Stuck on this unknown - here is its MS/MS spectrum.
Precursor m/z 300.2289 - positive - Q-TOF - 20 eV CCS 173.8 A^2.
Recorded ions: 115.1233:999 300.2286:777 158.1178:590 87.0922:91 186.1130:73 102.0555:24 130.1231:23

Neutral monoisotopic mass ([M+H]+): 300.2289 - 1.0073 = 299.2216 Da
A 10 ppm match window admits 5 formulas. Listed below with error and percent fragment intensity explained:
C15H29N3O3 +2.4 ppm, 100%
C13H26FN7 -5.8 ppm, 61%
C15H29F4N -6.6 ppm, 0%
C8H26FN9O2 +7.6 ppm, 62%
C10H27F2N7O -9.7 ppm, 62%
Given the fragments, C15H29N3O3 is the most plausible formula (+2.4 ppm; RDBE 3).
Subformula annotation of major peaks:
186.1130 C9H16NO3+, loss of C6H14N2
158.1178 C8H16NO2+, loss of C7H14N2O
115.1233 C6H15N2+, loss of C9H15NO3
87.0922 C4H11N2+, loss of C11H19NO3
The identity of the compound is COCC(=O)NC(CC(C)C)C(=O)N1CCC(N(C)C)C1, formula C15H29N3O3.
